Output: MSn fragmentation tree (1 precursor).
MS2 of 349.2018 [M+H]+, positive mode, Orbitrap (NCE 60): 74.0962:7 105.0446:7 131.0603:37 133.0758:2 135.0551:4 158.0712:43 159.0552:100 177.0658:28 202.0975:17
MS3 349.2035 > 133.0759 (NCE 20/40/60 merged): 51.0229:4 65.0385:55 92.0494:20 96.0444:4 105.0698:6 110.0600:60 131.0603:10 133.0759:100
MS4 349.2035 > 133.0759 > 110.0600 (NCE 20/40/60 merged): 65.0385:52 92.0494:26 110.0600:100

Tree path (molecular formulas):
C21H25N4O+ -(C13H16N2O)-> C8H9N2+
- Top-ranked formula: C21H24N4O
- Compound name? 2-(4-ethylphenyl)-1-{3-methylimidazo[1,5-a]pyridine-1-carbonyl}piperazine
- Proposed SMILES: CCc1ccc(C2CNCCN2C(=O)c2nc(C)n3ccccc23)cc1
